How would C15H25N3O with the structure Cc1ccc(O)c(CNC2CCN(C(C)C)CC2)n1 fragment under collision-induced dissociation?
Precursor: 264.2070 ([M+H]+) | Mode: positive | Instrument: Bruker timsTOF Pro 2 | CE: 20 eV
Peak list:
• 126.128;100 [C8H16N+]
• 264.207;65 [C15H26N3O+]
• 143.155;26 [C8H19N2+]
• 122.060;12 [C7H8NO+]
• 84.082;5 [C5H10N+]
• 134.097;3
Collision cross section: 248.3
